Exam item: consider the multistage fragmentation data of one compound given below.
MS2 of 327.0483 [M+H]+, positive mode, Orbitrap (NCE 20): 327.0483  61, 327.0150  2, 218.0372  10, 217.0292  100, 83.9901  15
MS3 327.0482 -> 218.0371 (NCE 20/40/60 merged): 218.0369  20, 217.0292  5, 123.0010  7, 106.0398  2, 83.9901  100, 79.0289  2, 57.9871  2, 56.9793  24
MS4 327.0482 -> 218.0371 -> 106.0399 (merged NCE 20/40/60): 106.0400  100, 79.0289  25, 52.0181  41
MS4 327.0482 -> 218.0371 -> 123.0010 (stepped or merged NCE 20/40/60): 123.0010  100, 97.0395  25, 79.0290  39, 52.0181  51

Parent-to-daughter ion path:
C14H11N6S2+ -(C6H5S)-> C8H6N6S+
Q: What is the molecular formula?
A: C14H10N6S2
Q: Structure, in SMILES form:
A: c1ccc(SCc2nnc3sc(-c4cnccn4)nn23)cc1
